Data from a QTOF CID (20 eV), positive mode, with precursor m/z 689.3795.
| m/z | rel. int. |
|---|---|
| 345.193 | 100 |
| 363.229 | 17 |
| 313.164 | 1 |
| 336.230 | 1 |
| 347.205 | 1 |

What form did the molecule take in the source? [2M+H]+. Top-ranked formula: C18H24N4O3.
